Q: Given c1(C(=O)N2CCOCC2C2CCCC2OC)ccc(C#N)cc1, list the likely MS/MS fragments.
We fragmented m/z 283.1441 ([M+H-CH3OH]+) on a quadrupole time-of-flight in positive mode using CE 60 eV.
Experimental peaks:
76.020 78
91.055 112
102.034 999
130.030 292
130.042 422
